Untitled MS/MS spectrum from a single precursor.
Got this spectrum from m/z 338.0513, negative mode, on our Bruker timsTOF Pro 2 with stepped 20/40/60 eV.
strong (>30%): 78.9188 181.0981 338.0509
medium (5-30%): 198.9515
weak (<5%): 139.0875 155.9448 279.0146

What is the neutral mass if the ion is [M-H]-? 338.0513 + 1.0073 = 339.0586 Da.
The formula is C14H18BrN3O2 (+1.0 ppm, RDBE 7).
Sub-formulas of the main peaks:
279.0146 C12H12BrN2O-, loss of C2H5NO
198.9515 C6H4BrN2O-, loss of C8H13NO
181.0981 C9H13N2O2-, loss of C5H4BrN
155.9448 C5H3BrN-, loss of C9H14N2O2
78.9188 Br-, loss of C14H17N3O2; bromide
Substructure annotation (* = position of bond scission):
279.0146 *C1(NC(=O)c2ccncc2Br)CCCCC1
198.9515 *NC(=O)c1ccncc1Br
181.0981 *C(=O)NC1(CC(N)=O)CCCCC1
155.9448 *c1ccncc1Br
Answer: 3-bromo-N-[1-(carbamoylmethyl)cyclohexyl]pyridine-4-carboxamide; C14H18BrN3O2; C1CCCCC1(CC(N)=O)NC(=O)c1ccncc1Br
